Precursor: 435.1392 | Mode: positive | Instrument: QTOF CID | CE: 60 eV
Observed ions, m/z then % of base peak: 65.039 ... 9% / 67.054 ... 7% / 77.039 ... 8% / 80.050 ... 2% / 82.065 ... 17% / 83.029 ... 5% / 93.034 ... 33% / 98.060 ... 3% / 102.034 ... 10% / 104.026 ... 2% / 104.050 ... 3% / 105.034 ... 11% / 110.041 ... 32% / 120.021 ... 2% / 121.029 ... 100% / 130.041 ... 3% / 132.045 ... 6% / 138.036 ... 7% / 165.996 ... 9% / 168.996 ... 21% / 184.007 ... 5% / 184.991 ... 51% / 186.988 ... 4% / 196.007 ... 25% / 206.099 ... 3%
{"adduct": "[M+H]+", "neutral_mass": "434.1312", "fragments": "121.029 C7H5O2+; 110.041 C6H5FN+; 105.034 C7H5O+; 102.034 C7H4N+; 93.034 C6H5O+; 82.065 C5H8N+; 77.039 C6H5+; 65.039 C5H5+", "formula": "C21H23FN2O5S", "smiles": "CCOC(=O)c1ccccc1S(=O)(=O)N1CCC(C(=O)Nc2ccc(F)cc2)CC1", "name": "ethyl 2-({4-[(4-fluorophenyl)carbamoyl]piperidin-1-yl}sulfonyl)benzoate"}
